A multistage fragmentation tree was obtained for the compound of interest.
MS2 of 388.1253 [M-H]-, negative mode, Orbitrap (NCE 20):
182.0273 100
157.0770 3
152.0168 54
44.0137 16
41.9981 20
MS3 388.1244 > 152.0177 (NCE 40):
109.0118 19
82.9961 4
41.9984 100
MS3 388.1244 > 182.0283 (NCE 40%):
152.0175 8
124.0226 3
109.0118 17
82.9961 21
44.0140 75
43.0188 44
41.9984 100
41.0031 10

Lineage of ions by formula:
C18H19FN5O2S- -(C11H13FN4O)-> C7H6NOS-
C18H19FN5O2S- -(C10H11FN4)-> C8H8NO2S-
Formula: C18H20FN5O2S
Smiles: Cc1c(NC(=O)NC(CCO)c2cccs2)nnn1Cc1ccccc1F
